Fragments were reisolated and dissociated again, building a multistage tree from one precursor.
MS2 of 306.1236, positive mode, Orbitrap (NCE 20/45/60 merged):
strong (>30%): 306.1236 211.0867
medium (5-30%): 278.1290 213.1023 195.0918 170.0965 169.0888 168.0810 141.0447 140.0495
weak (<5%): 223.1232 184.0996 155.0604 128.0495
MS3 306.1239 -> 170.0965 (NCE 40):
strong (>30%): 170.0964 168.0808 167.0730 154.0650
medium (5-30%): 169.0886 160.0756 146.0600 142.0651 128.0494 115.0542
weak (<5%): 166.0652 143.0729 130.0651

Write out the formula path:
C18H16N3O2+ -(C6H4N2O2)-> C12H12N+
1. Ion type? [M+H]+
2. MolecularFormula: C18H15N3O2
3. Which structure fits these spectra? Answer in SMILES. c1(C2CC2)cc(C(=O)NN=Cc2ccoc2)c2ccccc2n1
4. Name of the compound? 2-cyclopropyl-N'-(3-furylmethylene)quinoline-4-carbohydrazide
